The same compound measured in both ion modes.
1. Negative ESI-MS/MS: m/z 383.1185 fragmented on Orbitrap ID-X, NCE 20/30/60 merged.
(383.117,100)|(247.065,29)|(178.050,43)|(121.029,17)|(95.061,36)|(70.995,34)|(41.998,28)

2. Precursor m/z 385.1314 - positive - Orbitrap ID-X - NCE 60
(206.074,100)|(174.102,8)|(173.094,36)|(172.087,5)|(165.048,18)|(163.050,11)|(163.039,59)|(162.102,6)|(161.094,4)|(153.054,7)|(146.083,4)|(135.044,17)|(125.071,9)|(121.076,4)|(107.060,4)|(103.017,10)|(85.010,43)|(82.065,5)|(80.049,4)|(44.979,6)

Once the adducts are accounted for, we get 384.1258 from 383.1185 as [M-H]-; 384.1241 from 385.1314 as [M+H]+.
Question: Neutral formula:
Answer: C19H20N4O3S
Question: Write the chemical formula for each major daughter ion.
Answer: from the [M+H]+ precursor, 206.074 C10H12N3S+, 163.039 C9H7O3+, 135.044 C8H7O2+, 103.017 C7H3O+, 80.049 C5H6N+
Question: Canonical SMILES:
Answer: c1cc(C(=O)OC)ccc1C(=O)NCCc1csc(-n2nc(C)cc2C)n1
